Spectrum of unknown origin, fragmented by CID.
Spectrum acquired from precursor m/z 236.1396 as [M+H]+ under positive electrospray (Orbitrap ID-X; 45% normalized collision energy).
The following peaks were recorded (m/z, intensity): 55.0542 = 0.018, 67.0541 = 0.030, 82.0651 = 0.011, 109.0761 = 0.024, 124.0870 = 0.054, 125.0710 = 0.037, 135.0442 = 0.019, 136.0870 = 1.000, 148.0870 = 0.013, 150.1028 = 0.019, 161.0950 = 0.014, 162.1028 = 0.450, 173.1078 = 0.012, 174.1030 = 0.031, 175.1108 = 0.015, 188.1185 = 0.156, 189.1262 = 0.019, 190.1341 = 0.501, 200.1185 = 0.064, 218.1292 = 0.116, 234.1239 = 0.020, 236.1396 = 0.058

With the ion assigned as [M+H]+, the free molecule has mass 236.1396 - 1.0073 = 235.1323.
Even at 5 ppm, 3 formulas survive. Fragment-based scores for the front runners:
C12H17N3O2 +1.0 ppm, 98%
C9H18FN3O3 -3.8 ppm, 2%
C7H18ClN7 +4.7 ppm, 2%
Alternative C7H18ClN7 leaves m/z 190.1341 unexplained; C12H17N3O2 annotates it as C11H16N3+.
Note: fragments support C12H17N3O2 best. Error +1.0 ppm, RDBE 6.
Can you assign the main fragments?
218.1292 C12H16N3O+, loss of water (H2O)
190.1341 C11H16N3+, loss of formic acid (or H2O + CO) (CH2O2)
188.1185 C11H14N3+, loss of CH4O2
162.1028 C9H12N3+, loss of C3H6O2
136.0870 C7H10N3+, loss of C5H8O2
Q: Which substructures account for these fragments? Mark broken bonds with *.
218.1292 *C(=O)C1CCN(c2nc(C)cc(C)n2)CC1
190.1341 *C1CCN(c2nc(C)cc(C)n2)CC1
188.1185 *C1CCN(c2nc(C)cc(C)n2)CC1
Output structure Cc1cc(C)nc(N2CCC(C(=O)O)CC2)n1, formula C12H17N3O2.
